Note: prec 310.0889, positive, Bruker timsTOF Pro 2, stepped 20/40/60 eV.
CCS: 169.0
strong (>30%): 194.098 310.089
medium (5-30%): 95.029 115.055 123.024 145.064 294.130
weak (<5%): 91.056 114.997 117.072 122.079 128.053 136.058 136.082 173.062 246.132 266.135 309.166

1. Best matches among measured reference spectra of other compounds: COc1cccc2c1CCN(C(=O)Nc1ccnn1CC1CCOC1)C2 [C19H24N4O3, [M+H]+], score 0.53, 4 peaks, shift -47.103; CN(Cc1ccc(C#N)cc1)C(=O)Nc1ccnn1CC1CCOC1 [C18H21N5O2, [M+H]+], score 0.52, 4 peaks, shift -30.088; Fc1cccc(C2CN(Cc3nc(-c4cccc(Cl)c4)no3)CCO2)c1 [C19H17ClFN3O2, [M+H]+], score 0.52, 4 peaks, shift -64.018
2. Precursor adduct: [M+Na]+
3. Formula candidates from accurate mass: C11H12F3N5O (+1.0 ppm), C13H18FNO3S (+1.9 ppm), C8H22ClN5S2 (-2.9 ppm); 28 CHNOPSFCl formulas within 10 ppm
4. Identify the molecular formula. C13H18FNO3S
5. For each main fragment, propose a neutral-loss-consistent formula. 194.098 C11H13FNO+; 123.024 C7H4FO+; 95.029 C6H4F+
6. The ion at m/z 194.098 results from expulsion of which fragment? C2H5NaO2S
7. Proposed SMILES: CCS(=O)(=O)CC(C)N(C)C(=O)c1cccc(F)c1
8. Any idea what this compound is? N-[1-(ethanesulfonyl)propan-2-yl]-3-fluoro-N-methylbenzamide
